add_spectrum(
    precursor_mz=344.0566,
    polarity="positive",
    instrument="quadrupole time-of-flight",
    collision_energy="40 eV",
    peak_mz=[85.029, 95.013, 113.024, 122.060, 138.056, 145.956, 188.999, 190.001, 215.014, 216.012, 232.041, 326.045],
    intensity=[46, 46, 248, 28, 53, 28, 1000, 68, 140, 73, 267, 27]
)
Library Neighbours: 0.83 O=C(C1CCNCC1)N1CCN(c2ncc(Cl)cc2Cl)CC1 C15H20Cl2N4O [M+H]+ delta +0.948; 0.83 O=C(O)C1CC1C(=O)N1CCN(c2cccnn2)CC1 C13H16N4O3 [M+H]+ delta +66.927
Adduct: [M+H]+
Formula: C14H15Cl2N3O3
Fragments: 232.041 C9H12Cl2N3+, 188.999 C7H7Cl2N2+, 113.024 C5H5O3+
Name: 2-[4-(3,5-dichloropyridin-2-yl)piperazine-1-carbonyl]cyclopropane-1-carboxylic acid
Smiles: O=C(O)C1CC1C(=O)N1CCN(c2ncc(Cl)cc2Cl)CC1
